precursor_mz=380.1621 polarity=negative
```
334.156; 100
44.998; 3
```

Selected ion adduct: [M+HCOO]-. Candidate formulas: C13H26F4NO2P (+0.5 ppm), C20H21N3O2 (+1.6 ppm), C10H19F2N9O2 (+2.7 ppm), C10H22FN9OS (-3.9 ppm); 20 CHNOPSFCl formulas within 5 ppm. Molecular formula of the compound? C20H21N3O2. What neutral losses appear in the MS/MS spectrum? CH2O2 (formic acid from the adduct) to 334.156. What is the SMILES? O=C(NC1CC(Cn2ccnc2)CC1O)c1ccc2ccccc2c1. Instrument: Orbitrap ID-X. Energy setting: 15% (normalized).
